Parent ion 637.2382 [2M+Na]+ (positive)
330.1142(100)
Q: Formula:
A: C16H21NO3S
Q: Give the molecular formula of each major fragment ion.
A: 330.1142 C16H21NNaO3S+
Q: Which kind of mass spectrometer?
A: Bruker timsTOF Pro 2
Q: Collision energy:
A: 20 eV
Q: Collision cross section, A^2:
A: 251.4
